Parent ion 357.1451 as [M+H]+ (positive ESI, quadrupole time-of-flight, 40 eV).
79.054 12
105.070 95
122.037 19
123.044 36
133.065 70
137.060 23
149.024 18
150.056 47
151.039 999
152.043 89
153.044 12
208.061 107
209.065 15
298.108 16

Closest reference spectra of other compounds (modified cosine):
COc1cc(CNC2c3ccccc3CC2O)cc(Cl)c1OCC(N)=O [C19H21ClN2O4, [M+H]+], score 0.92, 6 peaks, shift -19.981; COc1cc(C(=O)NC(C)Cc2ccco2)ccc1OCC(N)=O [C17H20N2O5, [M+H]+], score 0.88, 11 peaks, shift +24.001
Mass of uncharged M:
356.1372
Candidate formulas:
C10H22FN6O5P (+1.4 ppm), C19H20N2O5 (+1.7 ppm), C10H25N6O4PS (-4.9 ppm), C15H30FO2PS2 (-8.6 ppm); 82 CHNOPSFCl formulas within 10 ppm
Which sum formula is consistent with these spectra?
C19H20N2O5
Structure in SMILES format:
O(C)c1cc(C(=O)NC2COc3ccccc3C2)ccc1OCC(N)=O
Name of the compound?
4-(carbamoylmethoxy)-N-(3,4-dihydro-2H-1-benzopyran-3-yl)-3-methoxybenzamide
